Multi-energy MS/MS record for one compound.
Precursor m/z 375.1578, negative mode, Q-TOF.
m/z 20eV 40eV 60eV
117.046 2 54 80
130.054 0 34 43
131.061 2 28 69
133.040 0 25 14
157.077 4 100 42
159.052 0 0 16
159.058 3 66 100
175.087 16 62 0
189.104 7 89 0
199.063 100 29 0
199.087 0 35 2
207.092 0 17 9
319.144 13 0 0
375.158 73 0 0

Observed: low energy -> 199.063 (C10H7N4O-) base peak; high energy -> 159.058 (C9H7N2O-) base peak.
ADDUCT: [M-H]-
FRAGMENTS: 199.087 C12H11N2O-, 199.063 C10H7N4O-, 189.104 C11H13N2O-, 175.087 C10H11N2O-, 159.058 C9H7N2O-, 157.077 C10H9N2-, 133.040 C7H5N2O-, 131.061 C8H7N2-
FORMULA: C20H20N6O2
SMILES: c1(-c2ccccc2C)nnn(CC(=O)N2c3ccccc3NC(=O)C2(C)C)n1
